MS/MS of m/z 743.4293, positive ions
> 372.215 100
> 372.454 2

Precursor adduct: [2M+H]+. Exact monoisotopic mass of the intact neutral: 371.2097. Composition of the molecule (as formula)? C22H29NO4. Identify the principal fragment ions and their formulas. 372.215 C22H30NO4+. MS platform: Bruker timsTOF Pro 2. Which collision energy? 20 eV. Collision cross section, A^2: 270.2.
